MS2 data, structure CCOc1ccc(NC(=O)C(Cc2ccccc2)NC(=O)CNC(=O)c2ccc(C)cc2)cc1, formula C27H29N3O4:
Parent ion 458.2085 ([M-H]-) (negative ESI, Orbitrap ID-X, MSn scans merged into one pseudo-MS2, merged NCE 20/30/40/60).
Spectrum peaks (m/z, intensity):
41.998(45) [CNO-]
78.035(24) [C5H4N-]
99.020(4) [C3H3N2O2-]
106.029(21) [C6H4NO-]
107.037(8) [C6H5NO-]
130.066(7) [C9H8N-]
134.024(100) [C7H4NO2-]
134.060(4) [C8H8NO-]
148.076(5) [C9H10NO-]
162.043(2)
173.071(7) [C10H9N2O-]
174.055(10) [C10H8NO2-]
191.081(66) [C10H11N2O2-]
196.076(3)
236.071(8) [C15H10NO2-]
237.079(95) [C15H11NO2-]
254.105(10) [C15H14N2O2-]
266.117(35) [C17H16NO2-]
283.144(12) [C17H19N2O2-]
458.206(16) [C27H28N3O4-]
